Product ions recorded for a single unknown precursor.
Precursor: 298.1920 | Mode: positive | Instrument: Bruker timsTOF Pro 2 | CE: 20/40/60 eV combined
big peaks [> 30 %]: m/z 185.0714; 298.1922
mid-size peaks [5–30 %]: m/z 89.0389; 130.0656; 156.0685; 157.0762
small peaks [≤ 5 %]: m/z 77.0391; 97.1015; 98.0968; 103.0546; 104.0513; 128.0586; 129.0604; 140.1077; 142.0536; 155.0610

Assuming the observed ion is [M+H]+, M is 298.1920 - 1.0073 = 297.1847 Da.
15 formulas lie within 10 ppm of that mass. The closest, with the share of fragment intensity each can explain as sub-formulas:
C10H25ClFN7 +1.1 ppm, 50%
C18H23N3O +2.1 ppm, 95%
C8H21F2N9O +3.4 ppm, 81%
C10H27N5O3S +4.2 ppm, 64%
C13H23F4N3 +6.4 ppm, 50%
Most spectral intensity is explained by C18H23N3O; it sits at +2.1 ppm with RDBE 9.
Key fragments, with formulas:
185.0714 C11H9N2O+, loss of C7H15N
157.0762 C10H9N2+, loss of C8H15NO
156.0685 C10H8N2+, loss of C8H16NO
142.0536 C9H6N2+, loss of C9H18NO
140.1077 C8H14NO+, loss of C10H10N2
130.0656 C9H8N+, loss of C9H16N2O
103.0546 C8H7+, loss of C10H17N3O
98.0968 C6H12N+, loss of C12H12N2O
89.0389 C7H5+, loss of C11H19N3O
Fragments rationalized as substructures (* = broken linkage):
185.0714 *C(=O)c1ccc(-n2cccn2)c(C)c1
157.0762 *c1ccc(-n2cccn2)c(C)c1
156.0685 *c1ccc(-n2cccn2)c(C)c1
142.0536 *c1ccc(-n2cccn2)c(*)c1
Verdict: Cc1cc(C(=O)N2CCC(C)(C)CC2)ccc1-n1cccn1 (formula C18H23N3O).
